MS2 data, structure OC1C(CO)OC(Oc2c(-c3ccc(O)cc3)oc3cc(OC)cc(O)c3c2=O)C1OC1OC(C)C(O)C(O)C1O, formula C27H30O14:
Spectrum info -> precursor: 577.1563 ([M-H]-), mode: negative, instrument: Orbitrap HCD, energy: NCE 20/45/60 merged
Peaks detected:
MAJOR	283.024 [C15H7O6-], 298.047 [C16H10O6-]
MODERATE	255.029 [C14H7O5-], 299.054 [C16H11O6-], 577.155 [C27H29O14-]
MINOR	165.019, 227.034, 284.031 [C15H8O6-]
